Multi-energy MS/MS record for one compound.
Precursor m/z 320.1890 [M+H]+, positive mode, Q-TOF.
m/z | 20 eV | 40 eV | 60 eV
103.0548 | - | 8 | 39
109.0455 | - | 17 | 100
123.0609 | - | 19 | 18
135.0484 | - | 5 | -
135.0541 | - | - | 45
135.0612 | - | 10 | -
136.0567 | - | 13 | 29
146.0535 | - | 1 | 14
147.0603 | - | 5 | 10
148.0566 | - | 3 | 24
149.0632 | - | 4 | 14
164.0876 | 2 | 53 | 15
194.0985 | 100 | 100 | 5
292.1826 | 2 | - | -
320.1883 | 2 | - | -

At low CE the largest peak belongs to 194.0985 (C11H13FNO+); by high CE, 109.0455 (C7H6F+) is largest.
fragments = 194.0985 C11H13FNO+, 164.0876 C10H11FN+, 149.0632 C9H8FN+, 148.0566 C9H7FN+, 146.0535 C10H7F+, 136.0567 C8H7FN+, 123.0609 C8H8F+, 109.0455 C7H6F+
formula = C16H22FN5O
smiles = CCCCn1nnnc1CN1CCOC(c2ccc(F)cc2)C1
